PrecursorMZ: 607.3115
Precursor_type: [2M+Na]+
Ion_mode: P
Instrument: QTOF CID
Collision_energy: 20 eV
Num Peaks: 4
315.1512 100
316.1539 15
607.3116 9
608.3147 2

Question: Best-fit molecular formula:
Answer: C16H24N2OS
Question: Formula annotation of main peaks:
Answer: 315.1512 C16H24N2NaOS+
